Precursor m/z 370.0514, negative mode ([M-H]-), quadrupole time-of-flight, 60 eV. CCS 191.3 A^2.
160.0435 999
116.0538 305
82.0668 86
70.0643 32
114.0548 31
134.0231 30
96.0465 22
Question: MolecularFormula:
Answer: C16H18ClNO5S
Question: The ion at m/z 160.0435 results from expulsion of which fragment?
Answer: C10H7ClO3
Question: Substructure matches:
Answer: carboxylic acid, amide, thioether, benzene ring, aryl chloride
Question: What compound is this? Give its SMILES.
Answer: O=C(Cc1cc(Cl)c2c(c1)OCCO2)NC1(C(=O)O)CCSCC1
Question: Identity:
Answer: 4-[2-(8-chloro-2,3-dihydro-1,4-benzodioxin-6-yl)acetamido]thiane-4-carboxylic acid
